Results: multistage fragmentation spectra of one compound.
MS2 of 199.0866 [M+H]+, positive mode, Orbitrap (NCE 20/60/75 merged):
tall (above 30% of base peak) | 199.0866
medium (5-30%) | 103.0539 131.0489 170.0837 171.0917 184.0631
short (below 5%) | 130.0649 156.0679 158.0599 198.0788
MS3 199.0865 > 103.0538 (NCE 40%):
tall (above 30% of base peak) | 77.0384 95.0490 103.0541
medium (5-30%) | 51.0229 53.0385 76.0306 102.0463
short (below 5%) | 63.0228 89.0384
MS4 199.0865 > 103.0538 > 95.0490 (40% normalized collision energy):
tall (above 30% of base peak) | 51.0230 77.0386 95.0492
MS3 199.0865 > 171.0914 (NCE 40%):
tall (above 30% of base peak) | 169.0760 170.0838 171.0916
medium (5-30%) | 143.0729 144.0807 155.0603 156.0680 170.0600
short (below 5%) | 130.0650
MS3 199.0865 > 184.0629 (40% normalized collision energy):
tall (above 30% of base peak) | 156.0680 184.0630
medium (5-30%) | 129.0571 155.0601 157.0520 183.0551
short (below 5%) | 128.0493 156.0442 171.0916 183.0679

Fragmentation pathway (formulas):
C12H11N2O+ -(CO)-> C11H11N2+
C12H11N2O+ -(CH3)-> C11H8N2O+
Question: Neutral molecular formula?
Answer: C12H10N2O
Question: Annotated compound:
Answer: Harmol
Question: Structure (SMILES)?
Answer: Cc1[nH]ccc2c1[nH]c1cc(=O)ccc12
